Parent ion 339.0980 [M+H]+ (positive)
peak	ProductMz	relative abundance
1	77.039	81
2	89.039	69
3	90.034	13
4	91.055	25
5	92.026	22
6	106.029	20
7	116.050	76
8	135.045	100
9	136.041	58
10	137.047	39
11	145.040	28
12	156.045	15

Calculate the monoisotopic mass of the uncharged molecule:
338.0903
Formulas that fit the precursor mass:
C18H14N2O5 (+1.3 ppm), C13H20ClF5S (+3.8 ppm), C9H16F5N4O2P (-7.0 ppm), C17H15N4O2P (-7.5 ppm); 98 CHNOPSFCl formulas within 10 ppm
Write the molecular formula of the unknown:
C18H14N2O5
Product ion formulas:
116.050 C8H6N+, 89.039 C7H5+, 77.039 C6H5+
In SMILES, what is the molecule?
COc1ccccc1-c1cc(C(=O)Nc2ccc3c(c2)OCO3)no1
Which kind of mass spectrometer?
Bruker timsTOF Pro 2
CE:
60 eV
CCS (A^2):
172.7
